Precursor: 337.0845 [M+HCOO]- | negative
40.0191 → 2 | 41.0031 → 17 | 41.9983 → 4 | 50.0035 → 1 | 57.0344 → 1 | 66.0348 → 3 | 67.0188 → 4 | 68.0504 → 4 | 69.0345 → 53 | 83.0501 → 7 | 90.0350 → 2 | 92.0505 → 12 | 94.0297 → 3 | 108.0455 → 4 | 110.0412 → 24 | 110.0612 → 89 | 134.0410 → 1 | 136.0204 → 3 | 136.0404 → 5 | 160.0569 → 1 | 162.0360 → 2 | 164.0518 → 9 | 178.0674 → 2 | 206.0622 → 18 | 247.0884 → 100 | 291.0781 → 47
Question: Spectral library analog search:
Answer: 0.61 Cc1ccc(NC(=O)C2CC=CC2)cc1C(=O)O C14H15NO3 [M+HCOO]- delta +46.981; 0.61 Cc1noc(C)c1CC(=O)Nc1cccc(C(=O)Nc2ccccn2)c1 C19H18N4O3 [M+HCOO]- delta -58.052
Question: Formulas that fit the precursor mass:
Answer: C14H13FN2O4 (+1.2 ppm), C9H14ClFN6O2 (+4.2 ppm), C8H14FN6O3P (+4.8 ppm); 24 CHNOPSFCl formulas within 5 ppm
Question: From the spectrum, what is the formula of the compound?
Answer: C14H13FN2O4
Question: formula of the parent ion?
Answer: C15H14FN2O6-
Question: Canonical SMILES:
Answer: Cc1noc(C)c1CC(=O)Nc1ccc(F)c(C(=O)O)c1
Question: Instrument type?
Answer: Orbitrap ID-X, MSn scans merged into one pseudo-MS2
Question: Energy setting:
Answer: NCE 15/20/40/60 merged
